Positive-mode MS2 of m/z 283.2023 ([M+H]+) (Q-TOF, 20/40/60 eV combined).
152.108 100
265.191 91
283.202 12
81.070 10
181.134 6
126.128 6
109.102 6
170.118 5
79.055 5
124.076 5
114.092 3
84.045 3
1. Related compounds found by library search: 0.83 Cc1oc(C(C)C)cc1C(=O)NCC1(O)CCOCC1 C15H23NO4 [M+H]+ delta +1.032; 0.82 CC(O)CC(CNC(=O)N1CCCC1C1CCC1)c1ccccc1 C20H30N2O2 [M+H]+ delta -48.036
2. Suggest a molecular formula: C15H26N2O3
3. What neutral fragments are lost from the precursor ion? H2O (water) to 265.191
4. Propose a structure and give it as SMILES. CC(C)C(CNC(=O)N1CCC(C2CC2)CC1)C(=O)O
